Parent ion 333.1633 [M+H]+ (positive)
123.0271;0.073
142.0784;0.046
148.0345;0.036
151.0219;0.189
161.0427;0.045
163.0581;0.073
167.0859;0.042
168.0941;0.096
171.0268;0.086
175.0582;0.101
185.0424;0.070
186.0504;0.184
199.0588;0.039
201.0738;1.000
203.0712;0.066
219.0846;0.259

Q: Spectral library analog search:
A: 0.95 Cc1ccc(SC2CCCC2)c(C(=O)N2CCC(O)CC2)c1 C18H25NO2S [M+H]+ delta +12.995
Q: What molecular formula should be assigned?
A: C18H24N2O2S
Q: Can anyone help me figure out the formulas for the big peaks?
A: 219.0846 C13H15OS+; 201.0738 C13H13S+; 151.0219 C8H7OS+
Q: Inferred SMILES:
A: Cc1ccc(SC2CCCC2)c(C(=O)N2CCNC(=O)CC2)c1
Q: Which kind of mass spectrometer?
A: Bruker timsTOF Pro 2
Q: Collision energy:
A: 20/40/60 eV combined
Q: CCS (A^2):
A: 179.3
